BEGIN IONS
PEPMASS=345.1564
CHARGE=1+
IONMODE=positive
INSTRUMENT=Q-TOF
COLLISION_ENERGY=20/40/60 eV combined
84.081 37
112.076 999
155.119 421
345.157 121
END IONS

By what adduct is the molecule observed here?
[M+H]+
Possible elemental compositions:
C14H29FO4S2 (0.0 ppm), C16H28Cl2F2O (+1.7 ppm), C17H20N4O4 (+1.9 ppm), C12H26F2N4OS2 (-7.2 ppm); 61 CHNOPSFCl formulas within 10 ppm
Which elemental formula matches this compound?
C17H20N4O4
rdbe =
10
Write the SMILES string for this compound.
CN(CCN1CCCC1=O)Cc1nc(-c2ccc3c(c2)OCO3)no1
